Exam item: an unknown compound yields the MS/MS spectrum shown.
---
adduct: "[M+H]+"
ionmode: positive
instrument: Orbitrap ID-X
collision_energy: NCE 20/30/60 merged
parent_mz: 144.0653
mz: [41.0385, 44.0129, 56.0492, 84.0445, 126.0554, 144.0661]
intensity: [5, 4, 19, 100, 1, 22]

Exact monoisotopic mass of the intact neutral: 143.0582
Which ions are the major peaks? 84.0445 C4H6NO+; 56.0492 C3H6N+; 41.0385 C3H5+
Interpret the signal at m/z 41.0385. C3H5+
Observed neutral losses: C2H4O2 (acetic acid) to 84.0445
What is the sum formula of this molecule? C6H9NO3
What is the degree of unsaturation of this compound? 3
Putative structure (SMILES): O=C(O)CC1CCC(=O)N1
Which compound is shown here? 2-(5-oxopyrrolidin-2-yl)acetic acid
